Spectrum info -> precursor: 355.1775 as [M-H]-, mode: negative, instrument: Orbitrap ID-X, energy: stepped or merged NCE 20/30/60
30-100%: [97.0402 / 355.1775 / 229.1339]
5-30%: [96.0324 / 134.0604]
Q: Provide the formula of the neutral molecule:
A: C19H24N4O3
Q: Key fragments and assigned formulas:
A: 229.1339 C14H17N2O-; 134.0604 C8H8NO-; 97.0402 C4H5N2O-; 96.0324 C4H4N2O-
Q: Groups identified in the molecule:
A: amide, tertiary amine, benzene ring, piperidine
Q: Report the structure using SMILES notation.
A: Cc1cc(NC(=O)CN2CCC(NC(=O)c3ccccc3C)CC2)no1
